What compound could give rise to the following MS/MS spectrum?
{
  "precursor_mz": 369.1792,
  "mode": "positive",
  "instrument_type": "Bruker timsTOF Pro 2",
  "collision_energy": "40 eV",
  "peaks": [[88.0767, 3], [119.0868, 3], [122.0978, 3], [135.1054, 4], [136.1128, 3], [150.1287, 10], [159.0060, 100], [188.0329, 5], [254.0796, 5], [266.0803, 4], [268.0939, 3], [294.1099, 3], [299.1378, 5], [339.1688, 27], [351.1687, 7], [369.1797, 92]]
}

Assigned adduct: [M+H]+. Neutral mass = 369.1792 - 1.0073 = 368.1719 Da.
Formula: C19H23F3N2O2, +2.1 ppm, RDBE 8 (one of 70 candidates at 10 ppm).
Identify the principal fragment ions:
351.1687 C19H22F3N2O+, loss of water (H2O)
339.1688 C18H22F3N2O+, loss of formaldehyde (CH2O)
299.1378 C15H18F3N2O+, loss of C4H6O
294.1099 C16H15F3NO+, loss of C3H9NO
268.0939 C14H13F3NO+, loss of C5H11NO
266.0803 C14H11F3NO+, loss of C5H13NO
254.0796 C13H11F3NO+, loss of C6H13NO
188.0329 C8H5F3NO+, loss of C11H19NO
159.0060 C7H2F3O+, loss of C12H22N2O
The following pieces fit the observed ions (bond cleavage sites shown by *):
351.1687 *CC1C(C*)C2(CCN(C(=O)c3ccc(F)c(F)c3F)CC2)CN1CC
299.1378 *N(CC)CC1(*)CCN(C(=O)c2ccc(F)c(F)c2F)CC1
254.0796 *CC1(*)CCN(C(=O)c2ccc(F)c(F)c2F)CC1
159.0060 *C(=O)c1ccc(F)c(F)c1F
Correct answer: c1cc(F)c(F)c(F)c1C(=O)N1CCC2(CC1)CN(CC)C1COCC12 with formula C19H23F3N2O2
